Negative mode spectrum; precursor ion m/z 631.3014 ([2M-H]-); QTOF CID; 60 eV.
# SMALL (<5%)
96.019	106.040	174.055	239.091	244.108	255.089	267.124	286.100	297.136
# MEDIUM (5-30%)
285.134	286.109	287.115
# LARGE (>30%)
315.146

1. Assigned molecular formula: C16H20N4O3
2. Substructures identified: amide; benzene ring
3. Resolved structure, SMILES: CCOc1cc(C(=O)NC2CCOC2c2ncn[nH]2)ccc1C
